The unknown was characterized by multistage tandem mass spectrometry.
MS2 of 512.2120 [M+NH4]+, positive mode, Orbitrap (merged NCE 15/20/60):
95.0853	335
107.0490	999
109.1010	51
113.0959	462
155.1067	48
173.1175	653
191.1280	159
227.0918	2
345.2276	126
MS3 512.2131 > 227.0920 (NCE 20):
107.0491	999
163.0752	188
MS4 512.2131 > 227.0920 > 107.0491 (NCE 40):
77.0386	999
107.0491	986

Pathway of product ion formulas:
C24H34NO11+ -(C13H19NO6)-> C11H15O5+ -(C4H8O4)-> C7H7O+
{"formula": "C24H30O11", "class": "Carbohydrates and carbohydrate conjugates", "smiles": "Oc1ccc(CC(O)(C(=O)OCc2ccc(OC3OC(CO)C(O)C(O)C3O)cc2)C(C)O)cc1", "name": "challenge-204"}
